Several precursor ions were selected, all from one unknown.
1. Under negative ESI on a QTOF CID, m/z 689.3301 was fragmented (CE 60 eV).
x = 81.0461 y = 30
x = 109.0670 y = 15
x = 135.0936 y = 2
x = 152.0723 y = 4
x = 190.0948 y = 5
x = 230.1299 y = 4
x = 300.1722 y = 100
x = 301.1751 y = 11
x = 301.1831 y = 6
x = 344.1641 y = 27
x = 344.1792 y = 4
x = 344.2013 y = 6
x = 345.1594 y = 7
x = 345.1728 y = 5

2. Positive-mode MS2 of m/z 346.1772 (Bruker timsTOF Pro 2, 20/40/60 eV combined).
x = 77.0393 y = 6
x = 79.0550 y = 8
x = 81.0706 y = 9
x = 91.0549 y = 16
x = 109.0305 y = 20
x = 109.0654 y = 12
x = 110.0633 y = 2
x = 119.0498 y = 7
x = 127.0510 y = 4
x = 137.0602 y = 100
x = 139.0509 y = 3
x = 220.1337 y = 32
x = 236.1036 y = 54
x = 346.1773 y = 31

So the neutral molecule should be 345.1687 from 689.3301 as [2M-H]-; 345.1699 from 346.1772 as [M+H]+.
FORMULA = C18H23N3O4
FRAGMENTS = from the [2M-H]- precursor, 300.1722 C17H22N3O2-, 230.1299 C13H16N3O-, 152.0723 C8H10NO2-, 109.0670 C7H9O-, 81.0461 C4H5N2-
NAME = 5-methyl-1-{1-[3-(propan-2-yl)furan-2-carbonyl]piperidin-4-yl}-1H-pyrazole-4-carboxylic acid
SMILES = Cc1c(C(=O)O)cnn1C1CCN(C(=O)c2occc2C(C)C)CC1
